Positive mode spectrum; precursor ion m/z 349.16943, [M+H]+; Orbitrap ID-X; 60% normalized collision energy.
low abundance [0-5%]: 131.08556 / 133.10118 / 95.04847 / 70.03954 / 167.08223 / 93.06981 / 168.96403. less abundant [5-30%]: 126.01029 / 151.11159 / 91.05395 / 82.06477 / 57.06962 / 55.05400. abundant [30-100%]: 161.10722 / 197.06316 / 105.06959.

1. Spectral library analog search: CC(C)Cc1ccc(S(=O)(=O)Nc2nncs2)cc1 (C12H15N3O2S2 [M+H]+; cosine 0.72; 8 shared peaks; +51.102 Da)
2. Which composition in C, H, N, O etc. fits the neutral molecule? C17H24N4O2S
3. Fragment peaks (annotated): 197.06316 C10H13O2S+; 82.06477 C5H8N+; 57.06962 C4H9+
4. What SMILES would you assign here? CC(C)(C)c1ccc(S(=O)(=O)N2CCC(n3nccn3)CC2)cc1
